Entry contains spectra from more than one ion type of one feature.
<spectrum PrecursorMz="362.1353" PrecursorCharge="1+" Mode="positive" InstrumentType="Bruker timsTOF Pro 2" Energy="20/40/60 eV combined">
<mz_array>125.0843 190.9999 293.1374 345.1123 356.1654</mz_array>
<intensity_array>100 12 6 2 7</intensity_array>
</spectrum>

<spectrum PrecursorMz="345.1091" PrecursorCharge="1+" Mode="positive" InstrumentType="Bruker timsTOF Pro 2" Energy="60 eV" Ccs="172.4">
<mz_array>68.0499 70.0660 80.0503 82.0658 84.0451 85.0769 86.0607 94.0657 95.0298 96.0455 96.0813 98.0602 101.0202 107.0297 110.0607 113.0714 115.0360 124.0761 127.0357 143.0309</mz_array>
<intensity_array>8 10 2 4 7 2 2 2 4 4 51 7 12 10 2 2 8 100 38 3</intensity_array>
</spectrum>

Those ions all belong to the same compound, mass 344.1015 from 362.1353 as [M+NH4]+; 344.1018 from 345.1091 as [M+H]+.
Formula: C15H18F2N2O3S
Major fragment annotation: from the [M+NH4]+ precursor, 125.0843 C7H11NO+
SMILES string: C=CCN1CCC(N(C)S(=O)(=O)c2cc(F)c(C)cc2F)C1=O
